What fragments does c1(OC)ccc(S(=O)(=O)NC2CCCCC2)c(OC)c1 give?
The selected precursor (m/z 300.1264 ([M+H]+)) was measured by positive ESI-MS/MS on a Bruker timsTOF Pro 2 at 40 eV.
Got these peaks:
intense (over 30%):
77.039 [C6H5+], 107.050 [C7H7O+], 122.037 [C7H6O2+], 125.060 [C7H9O2+], 153.055
moderate (5 to 30%):
92.026 [C6H4O+], 93.034 [C6H5O+], 94.041 [C6H6O+], 107.013, 109.065 [C7H9O+], 110.037, 201.022 [C8H9O4S+]
faint (up to 5%):
79.055 [C6H7+], 105.035 [C7H5O+], 135.056, 137.061 [C8H9O2+]
